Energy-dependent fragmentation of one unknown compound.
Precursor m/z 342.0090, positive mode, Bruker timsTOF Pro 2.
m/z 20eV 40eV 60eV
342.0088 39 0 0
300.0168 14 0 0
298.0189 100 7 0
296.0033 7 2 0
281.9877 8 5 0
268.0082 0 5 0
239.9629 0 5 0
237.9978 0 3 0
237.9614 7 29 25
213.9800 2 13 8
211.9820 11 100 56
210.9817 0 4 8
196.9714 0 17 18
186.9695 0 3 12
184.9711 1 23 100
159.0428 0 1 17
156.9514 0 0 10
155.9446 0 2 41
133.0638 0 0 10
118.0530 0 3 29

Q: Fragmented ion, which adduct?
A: [M+H]+
Q: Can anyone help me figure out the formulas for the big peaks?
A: 298.0189 C11H13BrN3O2+, 237.9614 C8H5BrN3O+, 211.9820 C7H7BrN3+, 196.9714 C7H6BrN2+, 118.0530 C7H6N2+
Q: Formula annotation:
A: C12H12BrN3O4
Q: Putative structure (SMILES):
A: c1(Br)ccn2c(NC(=O)C(C)(OC)C(=O)O)cnc2c1
